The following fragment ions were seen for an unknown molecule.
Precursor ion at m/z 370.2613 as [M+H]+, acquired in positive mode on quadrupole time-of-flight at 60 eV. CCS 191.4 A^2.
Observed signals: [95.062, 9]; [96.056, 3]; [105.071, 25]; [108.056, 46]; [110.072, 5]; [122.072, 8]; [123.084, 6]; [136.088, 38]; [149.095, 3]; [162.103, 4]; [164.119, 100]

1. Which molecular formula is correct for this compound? C21H31N5O
2. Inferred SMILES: Cc1ccccc1CC(C)(C)NC(=O)NC1CCCN(c2cnn(C)c2)C1
